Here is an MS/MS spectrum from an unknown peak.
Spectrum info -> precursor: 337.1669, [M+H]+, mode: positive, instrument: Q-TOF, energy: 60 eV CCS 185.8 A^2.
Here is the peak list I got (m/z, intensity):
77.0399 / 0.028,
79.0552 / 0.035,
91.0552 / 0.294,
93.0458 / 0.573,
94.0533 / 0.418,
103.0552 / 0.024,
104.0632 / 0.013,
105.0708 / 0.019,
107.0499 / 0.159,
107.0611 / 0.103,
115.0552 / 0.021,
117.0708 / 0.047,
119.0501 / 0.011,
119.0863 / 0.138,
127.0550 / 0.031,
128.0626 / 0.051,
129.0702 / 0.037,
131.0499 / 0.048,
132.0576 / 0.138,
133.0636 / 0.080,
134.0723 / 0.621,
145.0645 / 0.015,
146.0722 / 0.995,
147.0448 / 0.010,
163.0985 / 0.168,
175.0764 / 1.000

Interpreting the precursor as [M+H]+ gives M = 337.1669 - 1.0073, i.e. 336.1596 Da.
41 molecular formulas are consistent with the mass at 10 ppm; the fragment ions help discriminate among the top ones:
C16H21FN4O3 -0.4 ppm, 100%
C19H20N4O2 +3.0 ppm, 99%
C14H21ClN8 +5.5 ppm, 99%
C16H24N4O2S -7.1 ppm, 99%
While C19H20N4O2 and C16H21FN4O3 explain an equal share of the peaks, the assignment goes to C19H20N4O2 (+3.0 ppm, RDBE 12).
Proposed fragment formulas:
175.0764 C11H11O2+, loss of C8H10N4
163.0985 C8H11N4+, loss of C11H10O2
146.0722 C8H8N3+, loss of C11H13NO2
134.0723 C7H8N3+, loss of C12H13NO2
132.0576 C7H6N3+, loss of C12H15NO2
128.0626 C10H8+, loss of C9H13N4O2
119.0863 C9H11+, loss of C10H10N4O2
107.0499 C7H7O+, loss of C12H14N4O; hydroxybenzyl
91.0552 C7H7+, loss of C12H14N4O2; benzyl/tropylium
It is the C19H20N4O2 compound drawn as N(CCc1nnc2ccccn12)C(=O)c1cc2c(cc1O)CCCC2.
